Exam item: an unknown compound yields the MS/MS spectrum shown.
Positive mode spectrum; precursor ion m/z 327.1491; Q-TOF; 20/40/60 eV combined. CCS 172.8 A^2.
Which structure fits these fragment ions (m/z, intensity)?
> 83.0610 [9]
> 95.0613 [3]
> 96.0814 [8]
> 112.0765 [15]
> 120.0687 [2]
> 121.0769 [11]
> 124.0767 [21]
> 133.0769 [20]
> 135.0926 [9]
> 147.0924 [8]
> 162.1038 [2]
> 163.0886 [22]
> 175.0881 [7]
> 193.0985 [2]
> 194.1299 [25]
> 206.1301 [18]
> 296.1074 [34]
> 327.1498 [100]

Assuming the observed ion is [M+H]+, M is 327.1491 - 1.0073 = 326.1418 Da.
44 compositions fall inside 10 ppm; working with C14H22N4O3S (+1.7 ppm; RDBE 6).
Reading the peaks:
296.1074 C13H18N3O3S+, loss of methylamine (CH5N)
206.1301 C11H16N3O+, loss of C3H7NO2S
194.1299 C10H16N3O+, loss of C4H7NO2S
163.0886 C6H15N2OS+, loss of C8H8N2O2
133.0769 C8H9N2+, loss of C6H14N2O3S
124.0767 C7H10NO+, loss of C7H13N3O2S
112.0765 C6H10NO+, loss of C8H13N3O2S
Suggested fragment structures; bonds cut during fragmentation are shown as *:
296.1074 *C(=O)CCC(CNS(=O)(=O)C1CC1)C(*)c1nccn1C
206.1301 *CC1CCC(=O)N(C)C1c1nccn1C
194.1299 *C1CCC(=O)N(C)C1c1nccn1C
124.0767 *CC1CCC(=O)N(C)C1*
Best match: CN1C(=O)CCC(CNS(=O)(=O)C2CC2)C1c1nccn1C [C14H22N4O3S]
